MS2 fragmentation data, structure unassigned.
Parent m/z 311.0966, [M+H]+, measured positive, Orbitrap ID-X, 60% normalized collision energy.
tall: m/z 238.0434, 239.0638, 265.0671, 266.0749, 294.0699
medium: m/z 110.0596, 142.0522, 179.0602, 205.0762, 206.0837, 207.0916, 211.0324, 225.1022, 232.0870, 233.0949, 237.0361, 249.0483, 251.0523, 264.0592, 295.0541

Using [M+H]+, the arithmetic 311.0966 - 1.0073 gives 310.0893 Da for M.
Got 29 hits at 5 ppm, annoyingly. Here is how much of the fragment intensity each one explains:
C11H17F2N2O4P -0.2 ppm, 77%
C10H13F3N4O4 +1.4 ppm, 80%
C16H14N4OS +1.6 ppm, 96%
C8H15F5N4OS +2.1 ppm, 94%
C6H18ClF2N6O2P +2.5 ppm, 81%
Given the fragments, C16H14N4OS is the most plausible formula (+1.6 ppm; RDBE 12).
Peak-by-peak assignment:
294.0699 C16H12N3OS+, loss of ammonia (H3N)
266.0749 C15H12N3S+, loss of formamide (or NH3 + CO) (CH3NO)
265.0671 C15H11N3S+, loss of CH4NO
264.0592 C15H10N3S+, loss of CH5NO
249.0483 C15H9N2S+, loss of CH6N2O
238.0434 C13H8N3S+, loss of C3H7NO
Portions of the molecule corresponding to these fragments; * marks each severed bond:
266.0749 *c1sc2nc3c(c(-c4cccnc4)c2c1N)CCC3
265.0671 *c1sc2nc3c(c(-c4cccnc4)c2c1N)CCC3
264.0592 *c1sc2nc3c(c(-c4cccnc4)c2c1N)CCC3
249.0483 *c1sc2nc3c(c(-c4cccnc4)c2c1*)CCC3
Identified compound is 3-Amino-4-pyridin-3-yl-6,7-dihydro-5H-1-thia-8-aza-s-indacene-2-carboxylic acid amide; C16H14N4OS; NC(=O)c1sc2nc3c(c(-c4cccnc4)c2c1N)CCC3
